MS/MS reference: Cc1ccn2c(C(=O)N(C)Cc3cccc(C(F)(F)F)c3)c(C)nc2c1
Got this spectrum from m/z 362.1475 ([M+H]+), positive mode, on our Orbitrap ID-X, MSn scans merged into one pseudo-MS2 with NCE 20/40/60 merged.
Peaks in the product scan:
mz:65.0385 int:52; mz:66.0337 int:3; mz:83.0290 int:2; mz:92.0494 int:23; mz:93.0572 int:7; mz:109.0447 int:10 C7H6F+; mz:110.0599 int:100; mz:133.0759 int:3 C8H9N2+; mz:145.0759 int:27 C9H9N2+; mz:146.0837 int:15 C9H10N2+; mz:147.0915 int:3 C9H11N2+; mz:159.0416 int:18 C8H6F3+; mz:159.0916 int:16; mz:160.0994 int:18; mz:173.0709 int:4 C10H9N2O+; mz:202.0974 int:3 C11H12N3O+; mz:362.1473 int:57 C19H19F3N3O+
